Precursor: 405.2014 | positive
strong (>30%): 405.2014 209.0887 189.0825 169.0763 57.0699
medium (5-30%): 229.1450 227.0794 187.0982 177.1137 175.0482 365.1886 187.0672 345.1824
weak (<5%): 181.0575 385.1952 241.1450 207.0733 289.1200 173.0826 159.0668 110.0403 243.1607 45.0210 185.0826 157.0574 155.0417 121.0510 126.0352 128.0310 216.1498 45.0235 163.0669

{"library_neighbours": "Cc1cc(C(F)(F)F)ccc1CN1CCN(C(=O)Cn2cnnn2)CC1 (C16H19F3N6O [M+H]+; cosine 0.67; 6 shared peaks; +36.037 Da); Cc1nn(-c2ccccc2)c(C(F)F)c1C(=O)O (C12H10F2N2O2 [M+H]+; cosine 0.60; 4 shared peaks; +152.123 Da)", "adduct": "[M+H]+", "formula": "C20H23F3N6", "fragments": "229.1450 C13H17N4+, 227.0794 C11H10F3N2+, 209.0887 C11H11F2N2+, 189.0825 C11H10FN2+, 187.0982 C10H11N4+, 177.1137 C9H13N4+, 175.0482 C7H6F3N2+, 57.0699 C4H9+", "diagnostic_ions": "57.0699 = butyl cation", "name": "2-(4-{6-tert-butyl-[1,2,4]triazolo[4,3-b]pyridazin-3-yl}piperidin-1-yl)-3-(trifluoromethyl)pyridine", "smiles": "CC(C)(C)c1ccc2nnc(C3CCN(c4ncccc4C(F)(F)F)CC3)n2n1", "instrument": "Orbitrap ID-X", "collision_energy": "merged NCE 20/45/60"}
